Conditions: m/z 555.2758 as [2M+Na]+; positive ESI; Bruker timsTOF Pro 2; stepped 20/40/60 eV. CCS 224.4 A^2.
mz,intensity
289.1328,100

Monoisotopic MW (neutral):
266.1431
Molecular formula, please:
C14H19FN2O2
Which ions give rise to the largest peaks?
289.1328 C14H19FN2NaO2+
